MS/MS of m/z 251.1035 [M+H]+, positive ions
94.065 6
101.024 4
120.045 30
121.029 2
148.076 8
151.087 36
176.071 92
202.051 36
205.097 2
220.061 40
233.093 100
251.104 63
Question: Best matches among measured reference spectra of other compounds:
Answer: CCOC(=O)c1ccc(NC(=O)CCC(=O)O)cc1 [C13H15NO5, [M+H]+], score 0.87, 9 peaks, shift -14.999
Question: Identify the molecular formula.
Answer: C12H14N2O4
Question: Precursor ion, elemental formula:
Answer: C12H15N2O4+
Question: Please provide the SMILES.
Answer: CNC(=O)c1ccc(NC(=O)CCC(=O)O)cc1
Question: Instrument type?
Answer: Bruker timsTOF Pro 2
Question: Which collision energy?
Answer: 20 eV
Question: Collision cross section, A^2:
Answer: 160.5
